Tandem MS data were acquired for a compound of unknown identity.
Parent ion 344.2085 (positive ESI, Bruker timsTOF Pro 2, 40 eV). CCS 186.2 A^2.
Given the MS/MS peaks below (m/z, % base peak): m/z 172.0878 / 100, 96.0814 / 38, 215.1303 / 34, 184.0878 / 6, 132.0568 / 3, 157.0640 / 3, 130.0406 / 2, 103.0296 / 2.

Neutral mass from [M+H]+: 344.2085 - 1.0073 = 343.2012 Da.
How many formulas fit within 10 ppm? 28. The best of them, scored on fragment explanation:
C18H25N5O2 +1.2 ppm, 100%
C15H26FN5O3 -2.2 ppm, 97%
C13H26ClN9 +3.7 ppm, 40%
C16H30N3O3P -3.7 ppm, 96%
C17H30ClN3O2 -4.2 ppm, 40%
Fragment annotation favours C18H25N5O2, with a +1.2 ppm error and RDBE of 9.
Given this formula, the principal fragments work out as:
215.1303 C12H15N4+, loss of C6H11NO2
184.0878 C11H10N3+, loss of C7H16N2O2
172.0878 C10H10N3+, loss of C8H16N2O2
132.0568 C7H6N3+, loss of C11H20N2O2
96.0814 C6H10N+, loss of C12H16N4O2
ID: CC1CN(C(=O)CN2CCC(CNc3ccc(C#N)cn3)C2)CCO1  FORMULA: C18H25N5O2
